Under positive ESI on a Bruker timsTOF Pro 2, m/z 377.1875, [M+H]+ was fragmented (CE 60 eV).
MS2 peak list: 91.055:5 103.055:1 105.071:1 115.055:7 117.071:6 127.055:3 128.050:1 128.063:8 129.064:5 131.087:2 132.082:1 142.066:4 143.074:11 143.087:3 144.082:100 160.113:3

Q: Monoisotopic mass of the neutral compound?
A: 376.1787
Q: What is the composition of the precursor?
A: C23H25N2O3+
Q: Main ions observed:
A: 144.082 C10H10N+; 143.087 C11H11+; 143.074 C10H9N+; 142.066 C10H8N+; 128.063 C10H8+; 117.071 C9H9+; 115.055 C9H7+; 91.055 C7H7+
Q: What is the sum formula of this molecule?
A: C23H24N2O3
Q: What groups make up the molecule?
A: carboxylic acid; amide; benzene ring; indole; piperidine
Q: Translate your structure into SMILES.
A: c1ccc(C2(C(=O)O)CCN(C(=O)Cc3c[nH]c4cccc(C)c34)CC2)cc1
